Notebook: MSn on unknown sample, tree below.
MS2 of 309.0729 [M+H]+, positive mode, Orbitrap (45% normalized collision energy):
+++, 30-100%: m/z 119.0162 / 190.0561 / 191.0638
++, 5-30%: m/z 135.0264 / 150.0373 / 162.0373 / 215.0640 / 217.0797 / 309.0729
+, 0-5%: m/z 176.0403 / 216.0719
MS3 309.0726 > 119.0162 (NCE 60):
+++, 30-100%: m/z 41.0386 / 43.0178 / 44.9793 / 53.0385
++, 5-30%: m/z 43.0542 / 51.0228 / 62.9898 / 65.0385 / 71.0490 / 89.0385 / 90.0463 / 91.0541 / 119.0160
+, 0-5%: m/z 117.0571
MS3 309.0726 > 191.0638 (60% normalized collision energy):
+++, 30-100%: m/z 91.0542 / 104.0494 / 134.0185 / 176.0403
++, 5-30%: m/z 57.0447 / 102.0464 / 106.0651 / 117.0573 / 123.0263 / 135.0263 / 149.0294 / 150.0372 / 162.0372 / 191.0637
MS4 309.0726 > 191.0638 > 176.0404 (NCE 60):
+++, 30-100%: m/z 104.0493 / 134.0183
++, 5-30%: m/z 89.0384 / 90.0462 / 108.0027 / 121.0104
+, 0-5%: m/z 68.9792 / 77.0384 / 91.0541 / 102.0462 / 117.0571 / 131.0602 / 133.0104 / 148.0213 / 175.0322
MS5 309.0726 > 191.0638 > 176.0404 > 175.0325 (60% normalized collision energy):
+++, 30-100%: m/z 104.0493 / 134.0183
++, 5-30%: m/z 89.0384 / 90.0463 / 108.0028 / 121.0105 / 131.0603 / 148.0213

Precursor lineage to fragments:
C14H17N2O2S2+ -(C10H10N2S)-> C4H7O2S+
C14H17N2O2S2+ -(C4H6O2S)-> C10H11N2S+ -(CH3)-> C9H8N2S+ -(H)-> C9H7N2S+
Question: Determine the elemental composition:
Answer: C14H16N2O2S2
Question: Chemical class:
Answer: Amines
Question: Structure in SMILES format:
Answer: CN(c1nc(-c2ccccc2)cs1)C1CCS(=O)(=O)C1
